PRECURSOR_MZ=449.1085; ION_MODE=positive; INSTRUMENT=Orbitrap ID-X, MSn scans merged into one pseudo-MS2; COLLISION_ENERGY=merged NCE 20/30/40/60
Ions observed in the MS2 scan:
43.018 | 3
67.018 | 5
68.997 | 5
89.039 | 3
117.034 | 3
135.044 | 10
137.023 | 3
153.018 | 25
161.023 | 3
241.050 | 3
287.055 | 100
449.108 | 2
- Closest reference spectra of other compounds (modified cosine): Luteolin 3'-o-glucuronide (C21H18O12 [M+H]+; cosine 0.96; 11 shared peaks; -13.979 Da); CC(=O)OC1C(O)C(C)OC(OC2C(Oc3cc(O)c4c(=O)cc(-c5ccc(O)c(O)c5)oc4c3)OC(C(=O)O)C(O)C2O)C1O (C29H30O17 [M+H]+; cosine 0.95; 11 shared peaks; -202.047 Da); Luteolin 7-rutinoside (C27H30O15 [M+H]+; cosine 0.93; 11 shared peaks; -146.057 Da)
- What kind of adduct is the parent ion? [M+H]+
- Proposed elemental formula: C21H20O11
- Precursor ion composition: C21H21O11+
- Which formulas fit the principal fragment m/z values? 287.055 C15H11O6+; 153.018 C7H5O4+; 135.044 C8H7O2+; 68.997 C3HO2+; 67.018 C4H3O+
- List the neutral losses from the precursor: C6H10O5 (an anhydrohexose) to 287.055
- What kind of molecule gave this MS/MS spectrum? Flavonoids / Flavonoid glycosides
- Structure, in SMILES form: O=c1cc(-c2ccc(O)c(O)c2)oc2cc(OC3OC(CO)C(O)C(O)C3O)cc(O)c12
- Assigned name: Cynaroside
- Where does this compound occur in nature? Cynara cardunculus, Olea europaea, Daucus carota, Sedum sarmentosum, among others
